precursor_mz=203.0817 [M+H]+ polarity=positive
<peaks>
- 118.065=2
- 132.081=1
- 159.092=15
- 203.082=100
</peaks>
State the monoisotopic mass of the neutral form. 202.0742
Formulas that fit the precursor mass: C11H10N2O2 (+1.0 ppm), C6H13F3N2S (-3.6 ppm), C8H14ClF3 (+4.0 ppm), C8H11FN2O3 (-4.7 ppm)
Based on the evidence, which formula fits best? C11H10N2O2
Structure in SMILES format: Cc1c(C(=O)O)cnn1-c1ccccc1
Instrument: Orbitrap ID-X
CE: 20% (normalized)
